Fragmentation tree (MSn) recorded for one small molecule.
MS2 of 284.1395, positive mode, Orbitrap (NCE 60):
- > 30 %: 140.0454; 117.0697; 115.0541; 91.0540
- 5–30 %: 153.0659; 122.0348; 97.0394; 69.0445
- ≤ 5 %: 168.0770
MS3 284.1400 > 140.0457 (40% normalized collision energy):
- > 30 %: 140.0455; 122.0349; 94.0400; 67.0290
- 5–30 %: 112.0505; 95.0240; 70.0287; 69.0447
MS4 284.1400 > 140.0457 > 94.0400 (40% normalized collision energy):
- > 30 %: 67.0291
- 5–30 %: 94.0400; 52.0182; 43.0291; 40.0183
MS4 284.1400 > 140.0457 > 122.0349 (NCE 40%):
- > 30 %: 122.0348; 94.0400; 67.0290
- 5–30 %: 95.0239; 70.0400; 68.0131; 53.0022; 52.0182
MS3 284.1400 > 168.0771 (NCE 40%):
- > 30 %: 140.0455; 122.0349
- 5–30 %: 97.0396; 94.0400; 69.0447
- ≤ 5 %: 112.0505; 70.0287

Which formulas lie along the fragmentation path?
C16H18N3O2+ -(C11H12)-> C5H6N3O2+ -(CH2O2)-> C4H4N3+
C16H18N3O2+ -(C11H12)-> C5H6N3O2+ -(H2O)-> C5H4N3O+
C16H18N3O2+ -(C9H8)-> C7H10N3O2+
So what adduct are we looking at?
[M+H]+
Empirical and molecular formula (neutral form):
C16H17N3O2
Proposed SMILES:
CCOC(=O)c1cnc(NC2(c3ccccc3)CC2)nc1
